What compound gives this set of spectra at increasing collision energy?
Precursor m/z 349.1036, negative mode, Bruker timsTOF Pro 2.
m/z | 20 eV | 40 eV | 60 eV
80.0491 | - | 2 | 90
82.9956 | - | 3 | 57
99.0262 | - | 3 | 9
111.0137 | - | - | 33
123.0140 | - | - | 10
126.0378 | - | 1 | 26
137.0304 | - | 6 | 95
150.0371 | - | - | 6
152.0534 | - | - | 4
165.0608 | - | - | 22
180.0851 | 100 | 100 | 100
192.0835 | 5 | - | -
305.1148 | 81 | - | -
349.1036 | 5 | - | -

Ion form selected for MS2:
[M-H]-
Deduce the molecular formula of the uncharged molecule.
C17H22N2O2S2
2D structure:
CC(C)c1csc(C2CCCN(Cc3ccsc3C(=O)O)C2)n1
